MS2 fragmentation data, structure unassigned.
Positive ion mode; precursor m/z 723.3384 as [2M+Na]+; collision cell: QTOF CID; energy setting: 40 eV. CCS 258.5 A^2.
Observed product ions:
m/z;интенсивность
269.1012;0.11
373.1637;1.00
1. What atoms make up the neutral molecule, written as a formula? C20H22N4O2
2. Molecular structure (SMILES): CC(Oc1ccc(C(=O)NCCCn2cccn2)cn1)c1ccccc1
